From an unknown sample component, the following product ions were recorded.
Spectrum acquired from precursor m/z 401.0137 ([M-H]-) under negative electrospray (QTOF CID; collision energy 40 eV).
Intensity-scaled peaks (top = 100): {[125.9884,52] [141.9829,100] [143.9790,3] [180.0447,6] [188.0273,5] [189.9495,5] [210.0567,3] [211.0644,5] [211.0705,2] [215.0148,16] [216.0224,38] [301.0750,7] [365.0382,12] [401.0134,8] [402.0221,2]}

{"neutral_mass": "402.0208", "precursor_ion": "C16H15Cl2N2O4S-", "fragments": "365.0382 C16H14ClN2O4S-, 211.0644 C10H12ClN2O-", "neutral_losses": "ClH (hydrogen chloride) to 365.0382", "formula": "C16H16Cl2N2O4S", "rdbe": "9", "groups": "amide, phenol, aniline nitrogen, sulfonamide, benzene ring, aryl chloride", "smiles": "CC(C)NC(=O)c1ccc(Cl)c(NS(=O)(=O)c2cccc(Cl)c2O)c1", "name": "4-chloro-3-(3-chloro-2-hydroxybenzenesulfonamido)-N-(propan-2-yl)benzamide"}
